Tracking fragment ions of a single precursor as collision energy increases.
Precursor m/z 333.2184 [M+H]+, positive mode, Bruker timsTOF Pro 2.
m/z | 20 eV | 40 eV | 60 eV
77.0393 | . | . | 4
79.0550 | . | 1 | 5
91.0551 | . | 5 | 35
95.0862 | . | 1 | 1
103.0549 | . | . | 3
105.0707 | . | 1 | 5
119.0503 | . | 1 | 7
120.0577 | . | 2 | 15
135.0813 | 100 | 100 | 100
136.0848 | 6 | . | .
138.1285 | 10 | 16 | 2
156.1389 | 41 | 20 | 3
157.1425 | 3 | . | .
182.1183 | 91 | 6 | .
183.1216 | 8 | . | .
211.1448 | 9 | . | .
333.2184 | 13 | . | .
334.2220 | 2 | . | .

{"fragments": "182.1183 C10H16NO2+; 156.1389 C9H18NO+; 138.1285 C9H16N+; 135.0813 C9H11O+; 120.0577 C8H8O+; 91.0551 C7H7+", "formula": "C19H28N2O3", "smiles": "COc1ccc(CNC(=O)N2CCC(C3CCCO3)CC2)cc1C"}
